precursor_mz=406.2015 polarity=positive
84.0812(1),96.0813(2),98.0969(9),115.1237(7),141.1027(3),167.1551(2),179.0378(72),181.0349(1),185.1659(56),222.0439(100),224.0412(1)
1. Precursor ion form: [M+H]+
2. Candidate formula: C20H28ClN5O2
3. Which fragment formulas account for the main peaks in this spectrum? 222.0439 C10H9ClN3O+; 185.1659 C10H21N2O+; 179.0378 C9H8ClN2+; 141.1027 C7H13N2O+; 115.1237 C6H15N2+; 98.0969 C6H12N+
4. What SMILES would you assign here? C(C)CC(=O)NCC1CCCN(C(=O)NCc2nc3cccc(Cl)c3n2C)C1
5. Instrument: Bruker timsTOF Pro 2
6. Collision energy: 40 eV
7. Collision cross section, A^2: 195.1
